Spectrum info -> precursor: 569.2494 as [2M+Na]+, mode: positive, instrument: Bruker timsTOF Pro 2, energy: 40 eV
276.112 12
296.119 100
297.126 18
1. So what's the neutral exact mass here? 273.1289
2. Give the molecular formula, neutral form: C12H17F2N3O2
